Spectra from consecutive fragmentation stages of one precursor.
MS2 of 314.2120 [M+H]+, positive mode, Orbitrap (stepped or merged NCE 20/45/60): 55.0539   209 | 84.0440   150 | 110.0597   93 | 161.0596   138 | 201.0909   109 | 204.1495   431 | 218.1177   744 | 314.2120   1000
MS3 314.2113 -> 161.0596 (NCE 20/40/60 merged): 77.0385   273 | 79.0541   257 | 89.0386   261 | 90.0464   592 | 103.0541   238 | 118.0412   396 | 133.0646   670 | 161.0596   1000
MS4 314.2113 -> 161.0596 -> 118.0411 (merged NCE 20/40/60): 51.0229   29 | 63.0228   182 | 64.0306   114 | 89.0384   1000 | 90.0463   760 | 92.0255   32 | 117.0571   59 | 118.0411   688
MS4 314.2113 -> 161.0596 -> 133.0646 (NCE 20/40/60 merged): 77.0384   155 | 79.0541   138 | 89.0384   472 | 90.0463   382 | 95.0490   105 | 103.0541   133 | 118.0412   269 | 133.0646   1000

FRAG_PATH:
C20H28NO2+ -(C10H19N)-> C10H9O2+ -(C2H3O)-> C8H6O+
C20H28NO2+ -(C10H19N)-> C10H9O2+ -(CO)-> C9H9O+
Formula	C20H27NO2
Smiles	C1CCCC(NC2=CC(=O)CC(c3ccc(OC)cc3)C2)CC1
